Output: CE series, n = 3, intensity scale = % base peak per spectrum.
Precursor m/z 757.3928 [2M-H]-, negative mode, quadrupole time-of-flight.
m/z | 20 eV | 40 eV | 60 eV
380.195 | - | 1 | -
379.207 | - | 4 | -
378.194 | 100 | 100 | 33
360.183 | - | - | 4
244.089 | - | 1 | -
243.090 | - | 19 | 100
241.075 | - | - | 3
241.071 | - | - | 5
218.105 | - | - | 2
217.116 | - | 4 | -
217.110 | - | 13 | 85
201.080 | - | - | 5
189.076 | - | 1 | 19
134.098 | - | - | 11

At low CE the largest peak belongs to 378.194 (C21H24N5O2-); by high CE, 243.090 (C12H11N4O2-) is largest.
Determine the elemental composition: C21H25N5O2. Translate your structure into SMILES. CCc1cccc(C)c1NC(=O)CCc1c(C)nc2c(C(N)=O)cnn2c1C.
